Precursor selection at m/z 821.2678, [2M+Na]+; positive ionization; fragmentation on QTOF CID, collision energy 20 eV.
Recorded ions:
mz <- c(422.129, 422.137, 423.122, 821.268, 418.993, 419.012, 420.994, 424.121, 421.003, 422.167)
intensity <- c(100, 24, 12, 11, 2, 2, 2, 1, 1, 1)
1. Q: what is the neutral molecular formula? C18H20F3N3O4
